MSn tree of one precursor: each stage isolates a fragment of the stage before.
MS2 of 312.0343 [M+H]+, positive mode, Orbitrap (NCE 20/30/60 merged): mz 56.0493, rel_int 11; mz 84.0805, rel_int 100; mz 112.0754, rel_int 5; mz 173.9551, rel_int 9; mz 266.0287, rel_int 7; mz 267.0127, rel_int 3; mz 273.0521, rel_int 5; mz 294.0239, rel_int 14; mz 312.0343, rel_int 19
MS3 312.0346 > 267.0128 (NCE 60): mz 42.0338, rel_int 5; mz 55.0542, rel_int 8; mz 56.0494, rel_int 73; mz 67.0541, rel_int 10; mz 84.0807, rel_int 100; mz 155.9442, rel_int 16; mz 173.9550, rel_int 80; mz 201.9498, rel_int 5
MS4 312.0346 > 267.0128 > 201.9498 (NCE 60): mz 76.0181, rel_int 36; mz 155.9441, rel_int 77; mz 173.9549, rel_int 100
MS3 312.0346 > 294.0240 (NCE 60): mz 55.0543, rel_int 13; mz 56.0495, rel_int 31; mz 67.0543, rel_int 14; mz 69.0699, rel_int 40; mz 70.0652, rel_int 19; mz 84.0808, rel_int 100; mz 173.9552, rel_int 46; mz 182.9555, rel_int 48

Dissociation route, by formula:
C12H15BrN3O2+ -(CH3NO)-> C11H12BrN2O+
C12H15BrN3O2+ -(H2O)-> C12H13BrN3O+
Question: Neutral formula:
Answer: C12H14BrN3O2
Question: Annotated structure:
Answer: O=C(NC1CCCCNC1=O)c1ccc(Br)cn1
